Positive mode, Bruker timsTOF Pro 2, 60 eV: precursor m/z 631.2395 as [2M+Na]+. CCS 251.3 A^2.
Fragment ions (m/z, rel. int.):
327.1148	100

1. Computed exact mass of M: 304.1245
2. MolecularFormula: C16H20N2O2S
